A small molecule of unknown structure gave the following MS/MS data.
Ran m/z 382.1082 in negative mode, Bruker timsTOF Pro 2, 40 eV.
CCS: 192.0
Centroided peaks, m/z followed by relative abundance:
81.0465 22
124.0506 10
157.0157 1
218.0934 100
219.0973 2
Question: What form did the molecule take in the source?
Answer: [M+HCOO]-
Question: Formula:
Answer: C15H19N3O4S
Question: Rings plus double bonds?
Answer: 8
Question: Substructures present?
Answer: amide; sulfone; furan; pyrazole
Question: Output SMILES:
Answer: Cc1c(C(=O)NCCc2ccco2)cnn1C1CCS(=O)(=O)C1
